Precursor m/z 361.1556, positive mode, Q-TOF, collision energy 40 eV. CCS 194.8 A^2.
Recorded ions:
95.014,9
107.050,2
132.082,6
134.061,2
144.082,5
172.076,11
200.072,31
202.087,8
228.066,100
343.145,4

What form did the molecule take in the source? [M+H]+. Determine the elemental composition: C22H20N2O3. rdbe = 14. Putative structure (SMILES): Cc1ccc(C(=O)Nc2ccc3c(c2)CCC3)cc1NC(=O)c1ccco1.
